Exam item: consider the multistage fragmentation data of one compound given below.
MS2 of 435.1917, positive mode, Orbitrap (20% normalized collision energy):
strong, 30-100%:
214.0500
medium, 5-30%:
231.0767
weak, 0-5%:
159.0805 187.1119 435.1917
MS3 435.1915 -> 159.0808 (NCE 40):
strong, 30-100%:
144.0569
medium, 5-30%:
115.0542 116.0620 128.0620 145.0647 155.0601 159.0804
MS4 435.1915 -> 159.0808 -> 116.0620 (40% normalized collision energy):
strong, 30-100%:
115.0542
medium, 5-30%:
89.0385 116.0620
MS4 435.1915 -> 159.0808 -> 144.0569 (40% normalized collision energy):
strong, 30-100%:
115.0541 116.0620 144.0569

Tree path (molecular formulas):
C25H27N2O5+ -(C14H16N2O4)-> C11H11O+ -(C2H3O)-> C9H8+
C25H27N2O5+ -(C14H16N2O4)-> C11H11O+ -(CH3)-> C10H8O+
{"adduct": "[M+H]+", "formula": "C25H26N2O5", "smiles": "COc1ccc(C2(CNC(=O)c3ccc(NC(=O)c4ccco4)cc3)CCOCC2)cc1", "name": "JW 55"}
